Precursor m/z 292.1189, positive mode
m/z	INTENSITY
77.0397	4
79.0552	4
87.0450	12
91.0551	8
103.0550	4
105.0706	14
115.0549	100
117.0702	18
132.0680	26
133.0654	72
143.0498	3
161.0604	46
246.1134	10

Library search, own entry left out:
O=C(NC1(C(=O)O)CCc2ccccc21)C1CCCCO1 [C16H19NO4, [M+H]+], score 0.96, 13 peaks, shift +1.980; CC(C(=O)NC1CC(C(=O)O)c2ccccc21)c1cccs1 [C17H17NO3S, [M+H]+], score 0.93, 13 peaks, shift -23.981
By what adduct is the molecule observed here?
[M+H]+
Candidate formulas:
C8H15ClFN9 (-2.3 ppm), C15H17NO5 (+3.3 ppm), C8H20ClF2N5S (+6.9 ppm), C16H18FNOS (+7.9 ppm); 29 CHNOPSFCl formulas within 10 ppm
Write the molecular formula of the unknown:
C15H17NO5
What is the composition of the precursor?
C15H18NO5+
Any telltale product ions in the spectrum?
91.0551 = benzyl/tropylium; 77.0397 = phenyl
Structure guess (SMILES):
C1(C(=O)NC2CC(C(=O)O)c3ccccc32)COCCO1
Instrument:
Bruker timsTOF Pro 2
Collision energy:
stepped 20/40/60 eV
